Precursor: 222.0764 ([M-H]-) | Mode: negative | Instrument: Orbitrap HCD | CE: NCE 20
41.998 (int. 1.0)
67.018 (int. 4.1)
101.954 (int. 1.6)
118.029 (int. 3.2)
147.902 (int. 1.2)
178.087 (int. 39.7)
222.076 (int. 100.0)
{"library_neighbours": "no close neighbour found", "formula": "C11H13NO4", "fragments": "178.087 C10H12NO2-; 118.029 C7H4NO-; 67.018 C4H3O-", "smiles": "O=C(O)C1CCN(C(=O)c2ccco2)CC1"}
